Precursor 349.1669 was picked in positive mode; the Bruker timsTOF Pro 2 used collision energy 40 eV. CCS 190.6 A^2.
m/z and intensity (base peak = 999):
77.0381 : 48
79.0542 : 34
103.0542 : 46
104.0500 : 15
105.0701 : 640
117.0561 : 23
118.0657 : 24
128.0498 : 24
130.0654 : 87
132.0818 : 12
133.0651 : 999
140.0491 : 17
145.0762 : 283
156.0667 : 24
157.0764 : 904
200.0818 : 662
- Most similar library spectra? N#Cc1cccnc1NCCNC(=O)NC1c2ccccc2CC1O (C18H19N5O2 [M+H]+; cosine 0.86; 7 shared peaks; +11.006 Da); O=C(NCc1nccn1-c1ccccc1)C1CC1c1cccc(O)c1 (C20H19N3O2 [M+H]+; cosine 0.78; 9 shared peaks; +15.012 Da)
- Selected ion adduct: [M+H]+
- State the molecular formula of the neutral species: C20H20N4O2
- Degrees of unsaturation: 13
- 2D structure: O=C(NCc1cnn(-c2ccccc2)c1)NC1CCOc2ccccc21
- Which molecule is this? 1-(3,4-dihydro-2H-1-benzopyran-4-yl)-3-[(1-phenyl-1H-pyrazol-4-yl)methyl]urea
